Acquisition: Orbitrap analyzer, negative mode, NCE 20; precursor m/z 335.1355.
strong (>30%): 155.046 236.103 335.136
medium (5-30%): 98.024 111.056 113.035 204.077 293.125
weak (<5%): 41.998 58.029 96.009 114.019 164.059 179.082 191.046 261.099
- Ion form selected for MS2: [M-H]-
- Empirical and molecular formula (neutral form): C15H20N4O5
- Substructure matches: amide; methoxy; benzene ring
- What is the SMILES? CNC(=O)c1ccc(OC)c(NC(=O)CNC(=O)CNC(C)=O)c1
